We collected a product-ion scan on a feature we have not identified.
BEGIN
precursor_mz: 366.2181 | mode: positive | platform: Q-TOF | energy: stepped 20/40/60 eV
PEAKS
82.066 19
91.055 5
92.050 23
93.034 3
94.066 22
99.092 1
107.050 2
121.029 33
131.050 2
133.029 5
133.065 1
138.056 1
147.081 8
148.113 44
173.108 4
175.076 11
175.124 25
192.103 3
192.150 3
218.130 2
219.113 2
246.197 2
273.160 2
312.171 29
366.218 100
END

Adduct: [M+H]+
Neutral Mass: 365.2103
Fragments: 312.171 C18H22N3O2+, 148.113 C10H14N+, 121.029 C7H5O2+
Formula: C22H27N3O2
Rdbe: 11
Smiles: O=C(NC1CCN(Cc2cccnc2)CC1)c1ccccc1OCC1CC1
